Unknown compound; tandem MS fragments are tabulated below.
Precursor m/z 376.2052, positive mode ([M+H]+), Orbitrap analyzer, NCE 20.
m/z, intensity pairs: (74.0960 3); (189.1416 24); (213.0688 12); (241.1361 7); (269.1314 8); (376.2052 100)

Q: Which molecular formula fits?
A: C20H29N3O2S
Q: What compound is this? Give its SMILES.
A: C(=O)(CC1SC(=NCCCC)N(CCCC)C1=O)Nc1cccc(C)c1
